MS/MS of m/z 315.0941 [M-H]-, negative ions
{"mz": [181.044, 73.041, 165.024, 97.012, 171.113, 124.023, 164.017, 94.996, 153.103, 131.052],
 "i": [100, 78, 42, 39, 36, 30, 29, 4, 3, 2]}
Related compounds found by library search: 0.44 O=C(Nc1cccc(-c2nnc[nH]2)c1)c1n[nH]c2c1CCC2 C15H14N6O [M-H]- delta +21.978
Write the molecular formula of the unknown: C14H21ClN2O2S
What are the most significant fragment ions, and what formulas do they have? 181.044 C8H9N2OS-, 171.113 C8H15N2O2-, 124.023 C6H6NS-, 97.012 C5H5S-, 73.041 C2H5N2O-
Which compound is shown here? N-({[2-(5-chlorothiophen-2-yl)ethyl]carbamoyl}methyl)-3,3-dimethylbutanamide
Can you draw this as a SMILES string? CC(C)(C)CC(=O)NCC(=O)NCCc1ccc(Cl)s1
Instrument: Bruker timsTOF Pro 2
CE: 40 eV
Collision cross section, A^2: 179.6
